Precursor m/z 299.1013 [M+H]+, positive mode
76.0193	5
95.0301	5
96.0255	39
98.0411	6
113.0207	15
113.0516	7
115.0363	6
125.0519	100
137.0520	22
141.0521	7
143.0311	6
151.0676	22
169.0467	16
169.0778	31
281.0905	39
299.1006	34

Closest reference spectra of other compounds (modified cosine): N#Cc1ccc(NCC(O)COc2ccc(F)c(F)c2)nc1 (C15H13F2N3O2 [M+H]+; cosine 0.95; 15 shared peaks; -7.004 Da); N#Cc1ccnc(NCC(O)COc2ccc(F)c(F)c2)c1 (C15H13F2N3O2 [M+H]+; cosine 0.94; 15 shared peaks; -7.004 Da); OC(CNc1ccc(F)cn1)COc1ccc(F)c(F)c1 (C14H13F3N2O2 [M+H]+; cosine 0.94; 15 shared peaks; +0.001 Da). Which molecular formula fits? C14H13F3N2O2. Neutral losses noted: H2O (water) to 281.0905. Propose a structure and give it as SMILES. OC(CNc1cccc(F)n1)COc1ccc(F)c(F)c1. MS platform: Bruker timsTOF Pro 2. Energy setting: stepped 20/40/60 eV. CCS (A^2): 166.8.
